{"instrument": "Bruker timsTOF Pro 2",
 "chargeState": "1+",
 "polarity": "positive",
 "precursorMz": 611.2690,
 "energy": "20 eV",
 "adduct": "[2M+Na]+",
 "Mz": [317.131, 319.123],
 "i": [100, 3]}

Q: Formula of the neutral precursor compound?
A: C15H22N2O2S
